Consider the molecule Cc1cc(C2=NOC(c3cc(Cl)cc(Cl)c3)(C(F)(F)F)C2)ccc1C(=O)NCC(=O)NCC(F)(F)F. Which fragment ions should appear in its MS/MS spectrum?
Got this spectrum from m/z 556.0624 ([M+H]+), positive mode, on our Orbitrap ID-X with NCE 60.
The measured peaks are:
Medium (5-30%): [58.0649 / 132.0438]
Tall (30-100%): [160.0390]
